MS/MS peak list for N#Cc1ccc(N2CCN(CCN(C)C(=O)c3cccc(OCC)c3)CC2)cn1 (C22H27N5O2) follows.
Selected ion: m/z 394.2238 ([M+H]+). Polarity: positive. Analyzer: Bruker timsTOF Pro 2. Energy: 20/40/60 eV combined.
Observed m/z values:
394.225 13
206.118 100
178.087 14
177.079 4
121.065 4
121.029 11
93.034 3
